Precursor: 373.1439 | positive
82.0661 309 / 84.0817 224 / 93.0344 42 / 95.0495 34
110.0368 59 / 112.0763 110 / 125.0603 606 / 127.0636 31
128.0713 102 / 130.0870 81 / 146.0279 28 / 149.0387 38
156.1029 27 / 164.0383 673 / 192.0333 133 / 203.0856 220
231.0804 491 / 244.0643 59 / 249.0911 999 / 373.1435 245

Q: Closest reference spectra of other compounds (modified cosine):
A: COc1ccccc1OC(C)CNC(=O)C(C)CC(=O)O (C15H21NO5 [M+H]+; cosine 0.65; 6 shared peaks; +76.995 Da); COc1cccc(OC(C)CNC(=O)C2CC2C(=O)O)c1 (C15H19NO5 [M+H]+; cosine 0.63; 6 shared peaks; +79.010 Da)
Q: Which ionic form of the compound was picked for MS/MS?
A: [M+H]+
Q: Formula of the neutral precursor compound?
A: C16H24N2O6S
Q: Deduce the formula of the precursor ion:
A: C16H25N2O6S+
Q: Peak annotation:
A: 249.0911 C9H17N2O4S+; 164.0383 C5H10NO3S+; 125.0603 C7H9O2+
Q: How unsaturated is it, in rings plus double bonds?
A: 6
Q: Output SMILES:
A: COc1cccc(OC(C)CNS(=O)(=O)N2CCC(C(=O)O)CC2)c1
Q: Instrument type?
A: Bruker timsTOF Pro 2
Q: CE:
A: 20/40/60 eV combined
Q: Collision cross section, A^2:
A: 178.8
